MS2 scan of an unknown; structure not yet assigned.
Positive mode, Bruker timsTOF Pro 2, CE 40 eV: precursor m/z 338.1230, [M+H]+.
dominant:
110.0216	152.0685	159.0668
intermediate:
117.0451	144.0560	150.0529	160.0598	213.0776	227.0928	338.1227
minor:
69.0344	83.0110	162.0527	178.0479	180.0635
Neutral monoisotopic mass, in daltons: 337.1150
Ion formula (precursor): C15H15F3N5O+
Which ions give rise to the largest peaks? 227.0928 C12H11N4O+, 213.0776 C11H9N4O+, 159.0668 C8H7N4+, 152.0685 C6H9F3N+, 150.0529 C6H7F3N+, 117.0451 C7H5N2+, 110.0216 C3H3F3N+, 83.0110 C2H2F3+
Which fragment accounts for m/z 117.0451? C7H5N2+
Q: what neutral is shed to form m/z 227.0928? C3H4F3N
What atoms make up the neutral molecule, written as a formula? C15H14F3N5O
IHD? 10
Groups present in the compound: tertiary amine, pyridine, pyrrolidine, trifluoromethyl
Candidate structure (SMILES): FC(F)(F)CN1CCC(c2nc(-c3nccc4[nH]ccc34)no2)C1
